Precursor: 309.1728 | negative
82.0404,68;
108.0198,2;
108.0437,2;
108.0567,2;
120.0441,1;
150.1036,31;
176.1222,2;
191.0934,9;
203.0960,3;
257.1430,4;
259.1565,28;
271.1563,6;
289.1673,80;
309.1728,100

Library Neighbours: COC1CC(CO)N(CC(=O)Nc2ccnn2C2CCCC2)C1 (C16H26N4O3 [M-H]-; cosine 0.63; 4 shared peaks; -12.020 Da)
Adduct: [M-H]-
Neutral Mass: 310.1805
Formula: C15H23FN4O2
Smiles: O=C(CN1CC(F)CC1CO)Nc1ccnn1C1CCCC1
Instrument: Bruker timsTOF Pro 2
Collision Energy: stepped 20/40/60 eV
Ccs: 181.0
